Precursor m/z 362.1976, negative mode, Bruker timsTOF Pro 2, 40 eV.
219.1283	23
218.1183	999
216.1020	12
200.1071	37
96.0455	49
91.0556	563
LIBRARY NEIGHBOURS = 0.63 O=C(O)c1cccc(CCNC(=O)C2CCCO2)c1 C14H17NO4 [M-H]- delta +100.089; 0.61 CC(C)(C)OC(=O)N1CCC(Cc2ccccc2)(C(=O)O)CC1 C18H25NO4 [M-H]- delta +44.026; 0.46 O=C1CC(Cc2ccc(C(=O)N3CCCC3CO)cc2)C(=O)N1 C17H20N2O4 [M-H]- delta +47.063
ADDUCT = [M+HCOO]-
FORMULA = C19H27NO3
PRECURSOR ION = C20H28NO5-
SMILES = O=C(CC1(O)CCCCC1)NC1(c2ccccc2)CCOCC1
NAME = 2-(1-hydroxycyclohexyl)-N-(4-phenyloxan-4-yl)acetamide
